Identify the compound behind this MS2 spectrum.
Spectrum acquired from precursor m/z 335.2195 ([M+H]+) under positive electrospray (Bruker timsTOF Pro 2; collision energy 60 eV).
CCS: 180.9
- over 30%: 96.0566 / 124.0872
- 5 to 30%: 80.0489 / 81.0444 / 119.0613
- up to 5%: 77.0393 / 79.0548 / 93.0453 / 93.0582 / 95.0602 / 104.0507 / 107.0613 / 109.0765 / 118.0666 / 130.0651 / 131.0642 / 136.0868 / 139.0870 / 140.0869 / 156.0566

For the [M+H]+ case the neutral comes to 335.2195 - 1.0073 = 334.2122 Da.
At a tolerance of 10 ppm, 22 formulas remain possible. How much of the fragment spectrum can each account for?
C16H26N6O2 +1.5 ppm, 97%
C13H30N6O2S -8.6 ppm, 88%
C14H25F3N6 +8.8 ppm, 91%
C11H24F2N10 -9.3 ppm, 91%
Fragment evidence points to C16H26N6O2; deviation +1.5 ppm, 7 rings plus double bonds.
Fragment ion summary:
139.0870 C7H11N2O+, loss of C9H16N4O
124.0872 C6H10N3+, loss of C10H17N3O2
119.0613 C7H7N2+, loss of C9H20N4O2
109.0765 C6H9N2+, loss of C10H18N4O2
96.0566 C4H6N3+, loss of C12H21N3O2
93.0582 C6H7N+, loss of C10H20N5O2
93.0453 C5H5N2+, loss of C11H22N4O2
81.0444 C4H5N2+, loss of C12H22N4O2
80.0489 C5H6N+, loss of C11H21N5O2
With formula C16H26N6O2, the structure that explains the spectrum is CCn1nc(C)c(CNC2CCOC2c2cnn(CCOC)c2)n1.
